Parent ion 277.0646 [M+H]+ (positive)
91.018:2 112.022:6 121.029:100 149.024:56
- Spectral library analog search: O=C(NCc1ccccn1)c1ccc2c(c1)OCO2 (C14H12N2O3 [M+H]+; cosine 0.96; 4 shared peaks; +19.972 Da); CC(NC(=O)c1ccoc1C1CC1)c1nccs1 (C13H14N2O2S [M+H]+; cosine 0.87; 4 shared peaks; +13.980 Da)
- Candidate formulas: C13H12N2O3S (+1.7 ppm), C12H17ClO3S (-5.0 ppm), C15H13ClO3 (+7.3 ppm), C13H9FN2O4 (+9.7 ppm); 48 CHNOPSFCl formulas within 10 ppm
- Which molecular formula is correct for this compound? C13H12N2O3S
- Annotation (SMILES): c12ccc(C(=O)NC(C)c3nccs3)cc1OCO2
- Instrument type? Bruker timsTOF Pro 2
- Energy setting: 60 eV
- Collision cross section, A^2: 160.5
